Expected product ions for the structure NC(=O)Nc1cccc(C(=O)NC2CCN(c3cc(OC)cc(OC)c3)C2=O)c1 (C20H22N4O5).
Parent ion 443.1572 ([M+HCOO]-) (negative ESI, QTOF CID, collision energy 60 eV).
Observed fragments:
minor at m/z 138.0548 [C7H8NO2-], 150.0561 [C8H8NO2-].
moderate at m/z 92.0512 [C6H6N-], 117.0447 [C7H5N2-], 134.0608 [C8H8NO-], 137.0472, 152.0716 [C8H10NO2-], 175.0870 [C10H11N2O-], 187.0502 [C10H7N2O2-], 189.0678 [C10H9N2O2-], 201.0662 [C11H9N2O2-].
major at m/z 161.0719 [C9H9N2O-].
CCS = 209.5
